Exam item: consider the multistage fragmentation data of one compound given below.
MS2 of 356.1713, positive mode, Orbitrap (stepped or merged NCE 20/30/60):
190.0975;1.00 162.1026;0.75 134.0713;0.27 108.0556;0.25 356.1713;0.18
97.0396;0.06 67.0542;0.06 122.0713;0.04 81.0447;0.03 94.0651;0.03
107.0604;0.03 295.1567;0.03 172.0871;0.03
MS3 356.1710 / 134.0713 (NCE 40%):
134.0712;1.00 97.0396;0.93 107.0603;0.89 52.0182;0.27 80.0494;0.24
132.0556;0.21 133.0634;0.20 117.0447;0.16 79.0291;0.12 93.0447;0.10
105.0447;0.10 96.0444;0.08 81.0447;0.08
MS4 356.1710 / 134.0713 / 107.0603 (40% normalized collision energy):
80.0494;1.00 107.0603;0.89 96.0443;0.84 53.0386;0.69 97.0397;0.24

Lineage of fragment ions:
C18H22N5O3+, minus C11H14N2O3 gives C7H8N3+, minus CHN gives C6H7N2+
{"adduct": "[M+H]+", "formula": "C18H21N5O3", "smiles": "COC(=O)Nc1ccc(NC(=O)C2CCCN(c3cnccn3)C2)cc1"}
